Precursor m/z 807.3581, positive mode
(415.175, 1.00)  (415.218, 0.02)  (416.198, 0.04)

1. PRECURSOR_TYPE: [2M+Na]+
2. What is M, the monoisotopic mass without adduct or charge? 392.1848
3. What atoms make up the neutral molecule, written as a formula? C22H24N4O3
4. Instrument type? Bruker timsTOF Pro 2
5. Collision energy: 40 eV
6. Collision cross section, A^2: 281.1
